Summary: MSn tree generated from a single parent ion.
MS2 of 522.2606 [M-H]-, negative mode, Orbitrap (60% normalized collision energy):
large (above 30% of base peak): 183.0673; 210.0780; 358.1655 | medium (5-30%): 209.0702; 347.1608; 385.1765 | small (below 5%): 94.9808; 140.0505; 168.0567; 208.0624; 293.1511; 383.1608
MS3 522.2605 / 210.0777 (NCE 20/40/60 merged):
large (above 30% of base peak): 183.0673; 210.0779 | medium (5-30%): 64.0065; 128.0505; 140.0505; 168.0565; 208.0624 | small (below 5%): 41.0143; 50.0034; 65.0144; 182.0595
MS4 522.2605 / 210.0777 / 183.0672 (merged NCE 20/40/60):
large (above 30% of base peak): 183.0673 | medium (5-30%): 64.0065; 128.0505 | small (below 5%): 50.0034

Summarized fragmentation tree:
C30H32N7O2-, minus C19H24N2O2 gives C11H8N5-, minus CHN gives C10H7N4-
Neutral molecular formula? C30H33N7O2. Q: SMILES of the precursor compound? C=CC(=O)N1CCCC(n2nc(-c3cccc(C(=O)Nc4ccc(C(C)C)c(C)c4)c3)c3c(N)ncnc32)C1. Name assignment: Discontinued See A191400.
